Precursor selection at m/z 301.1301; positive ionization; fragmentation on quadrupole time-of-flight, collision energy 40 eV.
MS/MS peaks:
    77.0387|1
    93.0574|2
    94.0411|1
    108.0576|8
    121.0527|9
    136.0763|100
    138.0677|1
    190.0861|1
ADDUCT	[M+H]+
FORMULA	C15H16N4O3
GROUPS	amide; lactam; methoxy; benzene ring; pyrazole
NAME	1-(4-methoxyphenyl)-5-oxo-N-(1H-pyrazol-4-yl)pyrrolidine-3-carboxamide
SMILES	COc1ccc(N2CC(C(=O)Nc3cn[nH]c3)CC2=O)cc1
